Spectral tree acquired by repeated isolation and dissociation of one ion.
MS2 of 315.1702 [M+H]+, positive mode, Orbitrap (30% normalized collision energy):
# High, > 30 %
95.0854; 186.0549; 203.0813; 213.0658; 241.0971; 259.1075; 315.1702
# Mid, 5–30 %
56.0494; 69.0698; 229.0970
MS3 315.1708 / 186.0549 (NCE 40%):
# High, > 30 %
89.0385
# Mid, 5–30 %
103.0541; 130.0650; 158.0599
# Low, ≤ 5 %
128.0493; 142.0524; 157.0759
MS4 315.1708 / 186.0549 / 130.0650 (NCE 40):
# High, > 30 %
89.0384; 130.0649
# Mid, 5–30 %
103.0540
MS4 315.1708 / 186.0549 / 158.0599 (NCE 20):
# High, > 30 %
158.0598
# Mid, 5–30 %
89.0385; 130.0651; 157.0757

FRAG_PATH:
C18H23N2O3+, minus C7H15NO gives C11H8NO2+, minus C2O2 gives C9H8N+
C18H23N2O3+, minus C7H15NO gives C11H8NO2+, minus CO gives C10H8NO+
formula: C18H22N2O3
smiles: Cn1c(=O)cc(C(=O)NC2CCOC(C)(C)C2)c2ccccc21
